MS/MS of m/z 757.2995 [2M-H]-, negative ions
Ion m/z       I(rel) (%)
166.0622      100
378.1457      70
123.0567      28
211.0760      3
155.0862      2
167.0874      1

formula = C21H21N3O4
fragments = 378.1457 C21H20N3O4-; 166.0622 C7H8N3O2-; 123.0567 C6H7N2O-
groups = carboxylic acid, amide, benzene ring
smiles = CCn1nc(C(=O)NCC(Cc2ccc3ccccc3c2)C(=O)O)ccc1=O
instrument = Bruker timsTOF Pro 2
collision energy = 60 eV
ccs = 265.3
